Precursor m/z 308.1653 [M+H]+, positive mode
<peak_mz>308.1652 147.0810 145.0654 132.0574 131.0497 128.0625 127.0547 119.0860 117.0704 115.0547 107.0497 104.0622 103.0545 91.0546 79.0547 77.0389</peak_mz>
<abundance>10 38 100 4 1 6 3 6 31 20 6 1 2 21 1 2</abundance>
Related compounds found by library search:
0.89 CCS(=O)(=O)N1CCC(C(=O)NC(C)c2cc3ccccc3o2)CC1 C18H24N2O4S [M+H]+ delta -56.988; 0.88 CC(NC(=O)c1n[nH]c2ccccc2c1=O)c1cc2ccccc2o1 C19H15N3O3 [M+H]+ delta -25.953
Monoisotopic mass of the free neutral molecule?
307.1572
Formula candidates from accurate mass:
C12H23ClFN5O (+1.7 ppm), C11H23FN5O2P (+2.2 ppm), C20H21NO2 (+2.6 ppm); 22 CHNOPSFCl formulas within 10 ppm
So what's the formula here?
C20H21NO2
Fragment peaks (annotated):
147.0810 C10H11O+, 145.0654 C10H9O+, 128.0625 C10H8+, 119.0860 C9H11+, 117.0704 C9H9+, 115.0547 C9H7+, 107.0497 C7H7O+, 91.0546 C7H7+
Structure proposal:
O=C(NCCc1ccc2c(c1)CCO2)c1cccc2c1CCC2
What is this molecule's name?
N-[2-(2,3-dihydro-1-benzofuran-5-yl)ethyl]-2,3-dihydro-1H-indene-4-carboxamide
MS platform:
Bruker timsTOF Pro 2
Energy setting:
stepped 20/40/60 eV
CCS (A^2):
173.6
